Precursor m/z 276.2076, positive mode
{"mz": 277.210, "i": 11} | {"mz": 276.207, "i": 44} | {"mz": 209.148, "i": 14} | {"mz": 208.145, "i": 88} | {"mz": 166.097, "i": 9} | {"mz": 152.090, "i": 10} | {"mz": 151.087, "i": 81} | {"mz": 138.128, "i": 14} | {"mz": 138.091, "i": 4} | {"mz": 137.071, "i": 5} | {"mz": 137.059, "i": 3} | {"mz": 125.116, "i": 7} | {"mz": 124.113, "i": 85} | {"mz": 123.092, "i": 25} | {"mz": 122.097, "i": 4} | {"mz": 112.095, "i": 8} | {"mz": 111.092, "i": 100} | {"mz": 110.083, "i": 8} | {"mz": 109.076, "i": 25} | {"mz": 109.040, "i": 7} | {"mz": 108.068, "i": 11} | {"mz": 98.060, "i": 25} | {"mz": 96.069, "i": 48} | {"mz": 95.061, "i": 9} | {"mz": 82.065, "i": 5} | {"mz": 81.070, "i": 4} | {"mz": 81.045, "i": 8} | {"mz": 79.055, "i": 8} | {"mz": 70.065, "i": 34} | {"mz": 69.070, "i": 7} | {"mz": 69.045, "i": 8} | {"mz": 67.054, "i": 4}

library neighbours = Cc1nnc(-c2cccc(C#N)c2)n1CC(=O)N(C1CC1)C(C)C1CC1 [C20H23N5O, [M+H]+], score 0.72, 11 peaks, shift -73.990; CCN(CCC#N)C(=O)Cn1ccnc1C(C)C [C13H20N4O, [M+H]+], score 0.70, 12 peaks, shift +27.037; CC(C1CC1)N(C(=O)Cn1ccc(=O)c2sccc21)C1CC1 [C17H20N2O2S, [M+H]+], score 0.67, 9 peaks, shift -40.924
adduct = [M+H]+
neutral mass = 275.1998
candidate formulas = C16H25N3O (+2.0 ppm), C13H26FN3O2 (-2.1 ppm), C14H30NO2P (-4.0 ppm); 5 CHNOPSFCl formulas within 10 ppm
formula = C16H25N3O
fragments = 208.145 C11H18N3O+, 151.087 C8H11N2O+, 124.113 C8H14N+, 111.092 C6H11N2+, 96.069 C5H8N2+
groups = amide, imidazole
smiles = CC(C)c1nccn1CC(=O)N(C1CCCC1)C1CC1
instrument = Bruker timsTOF Pro 2
collision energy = 40 eV
ccs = 169.3
